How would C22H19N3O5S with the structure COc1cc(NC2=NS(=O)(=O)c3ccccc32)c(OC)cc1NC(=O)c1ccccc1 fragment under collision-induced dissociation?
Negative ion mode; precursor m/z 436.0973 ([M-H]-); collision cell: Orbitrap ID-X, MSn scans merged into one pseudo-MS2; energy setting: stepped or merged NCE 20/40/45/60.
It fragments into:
high (>30%):
436.095	406.048
mid (5-30%):
378.053	181.063	167.060	144.045
low (<5%):
209.058	163.014
